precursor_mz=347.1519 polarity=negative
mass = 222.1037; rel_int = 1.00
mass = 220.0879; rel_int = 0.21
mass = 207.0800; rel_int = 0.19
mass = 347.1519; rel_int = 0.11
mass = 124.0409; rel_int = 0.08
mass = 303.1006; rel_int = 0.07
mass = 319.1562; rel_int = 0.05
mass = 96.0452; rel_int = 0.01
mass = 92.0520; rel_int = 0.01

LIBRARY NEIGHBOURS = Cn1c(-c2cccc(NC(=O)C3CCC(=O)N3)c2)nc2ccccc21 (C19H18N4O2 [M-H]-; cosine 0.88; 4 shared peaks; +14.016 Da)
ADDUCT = [M-H]-
FORMULA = C20H20N4O2
FRAGMENTS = 222.1037 C14H12N3-; 220.0879 C14H10N3-; 124.0409 C6H6NO2-
SMILES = Cn1c(-c2cccc(NC(=O)C3CCNC(=O)C3)c2)nc2ccccc21
INSTRUMENT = Bruker timsTOF Pro 2
COLLISION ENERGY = 40 eV
CCS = 192.3
